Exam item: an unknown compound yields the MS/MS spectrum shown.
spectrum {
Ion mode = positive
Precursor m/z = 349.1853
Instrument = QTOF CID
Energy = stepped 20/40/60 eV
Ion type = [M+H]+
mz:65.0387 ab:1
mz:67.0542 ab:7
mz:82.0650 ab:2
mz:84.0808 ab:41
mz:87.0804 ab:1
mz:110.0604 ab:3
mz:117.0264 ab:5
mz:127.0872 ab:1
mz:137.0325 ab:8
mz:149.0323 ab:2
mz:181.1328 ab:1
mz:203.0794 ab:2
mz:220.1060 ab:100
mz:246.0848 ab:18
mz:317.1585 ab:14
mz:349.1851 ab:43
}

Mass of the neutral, [M+H]+ basis: 349.1853 - 1.0073 = 348.1780 Da
formula_candidates=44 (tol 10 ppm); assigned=C15H23F3N4O2; error=+2.0 ppm; rdbe=5
Explaining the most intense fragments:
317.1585 C14H20F3N4O+, loss of methanol (CH4O)
246.0848 C10H11F3N3O+, loss of C5H13NO
220.1060 C9H13F3N3+, loss of C6H11NO2
137.0325 C4H4F3N2+, loss of C11H20N2O2
117.0264 C4H3F2N2+, loss of C11H21FN2O2
84.0808 C5H10N+, loss of C10H14F3N3O2; tetrahydropyridinium (piperidine type)
67.0542 C5H7+, loss of C10H17F3N4O2
Structural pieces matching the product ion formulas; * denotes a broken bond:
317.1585 *CC(CC)NC(=O)N1CCC(n2ccc(C(F)(F)F)n2)CC1
246.0848 *C(=O)N1CCC(n2ccc(C(F)(F)F)n2)CC1
220.1060 *N1CCC(n2ccc(C(F)(F)F)n2)CC1
137.0325 *n1ccc(C(F)(F)F)n1
Everything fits N-(1-methoxybutan-2-yl)-4-[3-(trifluoromethyl)-1H-pyrazol-1-yl]piperidine-1-carboxamide, C15H23F3N4O2, SMILES CCC(COC)NC(=O)N1CCC(n2ccc(C(F)(F)F)n2)CC1.
